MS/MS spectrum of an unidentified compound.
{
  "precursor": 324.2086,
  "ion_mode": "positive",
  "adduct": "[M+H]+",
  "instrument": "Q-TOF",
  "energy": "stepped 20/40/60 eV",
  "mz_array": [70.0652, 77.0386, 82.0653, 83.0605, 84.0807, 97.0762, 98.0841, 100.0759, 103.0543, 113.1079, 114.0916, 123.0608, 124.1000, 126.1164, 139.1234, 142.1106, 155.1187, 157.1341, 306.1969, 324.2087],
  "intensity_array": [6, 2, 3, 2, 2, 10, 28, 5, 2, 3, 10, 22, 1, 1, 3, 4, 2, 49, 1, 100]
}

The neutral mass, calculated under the [M+H]+ assumption, is 324.2086 - 1.0073 = 323.2013 Da.
Searched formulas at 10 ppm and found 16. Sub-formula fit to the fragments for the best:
C17H26FN3O2 +1.3 ppm, 98%
C20H25N3O +4.8 ppm, 85%
C17H29N3OS -5.6 ppm, 84%
C10H23F2N9O +6.1 ppm, 82%
C12H29N5O3S +6.8 ppm, 82%
Assigning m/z 123.0608 as C8H8F+ works for C17H26FN3O2; the same peak has no subformula in C20H25N3O.
C17H26FN3O2 accounts for the largest share of fragment intensity and is selected (+1.3 ppm, RDBE 6).
Explaining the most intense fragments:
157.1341 C8H17N2O+, loss of C9H10FNO
123.0608 C8H8F+, loss of C9H19N3O2
114.0916 C6H12NO+, loss of C11H15FN2O
98.0841 C5H10N2+, loss of C12H17FNO2
97.0762 C5H9N2+, loss of C12H18FNO2
Substructures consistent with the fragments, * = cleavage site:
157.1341 *CN1CCN(CC(C)O)CC1
123.0608 *Cc1ccc(F)c(C)c1
Spectrum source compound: Cc1cc(CNC(=O)CN2CCN(CC(C)O)CC2)ccc1F, C17H26FN3O2.
Stereochemistry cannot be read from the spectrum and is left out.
